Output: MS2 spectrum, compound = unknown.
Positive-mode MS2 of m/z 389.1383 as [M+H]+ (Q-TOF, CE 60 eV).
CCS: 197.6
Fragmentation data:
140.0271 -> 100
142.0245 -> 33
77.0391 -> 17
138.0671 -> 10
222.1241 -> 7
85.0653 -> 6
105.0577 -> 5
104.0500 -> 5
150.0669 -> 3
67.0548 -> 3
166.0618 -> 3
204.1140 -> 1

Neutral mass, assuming [M+H]+: 389.1383 - 1.0073 = 388.1310 Da.
Considering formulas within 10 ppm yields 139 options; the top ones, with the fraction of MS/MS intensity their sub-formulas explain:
C14H18F2N6O5 +0.9 ppm, 100%
C15H22F2N6S2 -1.3 ppm, 100%
C17H20N6O3S -1.9 ppm, 100%
C19H21ClN4O3 +2.1 ppm, 100%
C18H21N4O4P +2.5 ppm, 100%
C19H21ClN4O3 or C14H18F2N6O5? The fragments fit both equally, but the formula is C19H21ClN4O3 (+2.1 ppm, RDBE 11).
Can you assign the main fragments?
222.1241 C11H16N3O2+, loss of C8H6ClNO
140.0271 C7H7ClN+, loss of C12H15N3O3
138.0671 C6H8N3O+, loss of C13H14ClNO2
105.0577 C7H7N+, loss of C12H15ClN3O3
104.0500 C7H6N+, loss of C12H16ClN3O3
85.0653 C5H9O+, loss of C14H13ClN4O2
77.0391 C6H5+, loss of C13H17ClN4O3; phenyl
Give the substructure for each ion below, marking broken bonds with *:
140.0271 *CN(*)c1ccccc1Cl
85.0653 *CC1CCCO1
77.0391 *c1ccccc1*
ID: O=C(Nc1cnn(CC2CCCO2)c1)C1CC(=O)N(c2ccccc2Cl)C1  FORMULA: C19H21ClN4O3
